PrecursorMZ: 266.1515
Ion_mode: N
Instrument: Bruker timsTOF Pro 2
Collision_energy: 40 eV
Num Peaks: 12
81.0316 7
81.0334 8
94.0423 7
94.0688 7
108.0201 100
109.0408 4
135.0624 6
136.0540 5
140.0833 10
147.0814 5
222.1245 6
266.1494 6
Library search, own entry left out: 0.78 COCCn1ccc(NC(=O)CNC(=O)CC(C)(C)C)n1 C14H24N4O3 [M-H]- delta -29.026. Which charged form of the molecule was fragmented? [M-H]-. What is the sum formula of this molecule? C13H21N3O3. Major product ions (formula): 222.1245 C11H16N3O2-; 140.0833 C6H10N3O-; 108.0201 C4H2N3O-; 94.0423 C4H4N3-; 81.0334 C5H5O-. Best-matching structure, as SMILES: COCCn1cc(NC(=O)C2CCOC(C)C2)cn1.
